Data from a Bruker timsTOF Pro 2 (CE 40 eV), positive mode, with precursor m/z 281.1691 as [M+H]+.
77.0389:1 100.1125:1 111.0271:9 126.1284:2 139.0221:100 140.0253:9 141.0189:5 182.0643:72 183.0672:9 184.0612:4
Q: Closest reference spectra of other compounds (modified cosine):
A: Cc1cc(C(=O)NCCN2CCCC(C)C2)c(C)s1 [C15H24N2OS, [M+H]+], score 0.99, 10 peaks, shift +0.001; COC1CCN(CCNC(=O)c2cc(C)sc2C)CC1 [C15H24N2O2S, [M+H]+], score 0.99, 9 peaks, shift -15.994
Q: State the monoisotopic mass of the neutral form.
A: 280.1609
Q: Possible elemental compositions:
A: C13H29O2PS (-2.7 ppm), C15H24N2OS (+3.2 ppm), C13H26FO3P (+5.2 ppm), C12H22F2N2O3 (+7.0 ppm), C16H25O2P (+9.3 ppm); 16 CHNOPSFCl formulas within 10 ppm
Q: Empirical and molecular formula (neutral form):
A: C15H24N2OS
Q: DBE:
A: 5
Q: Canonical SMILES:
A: Cc1cc(C(=O)NCCN2CCCCCC2)c(C)s1
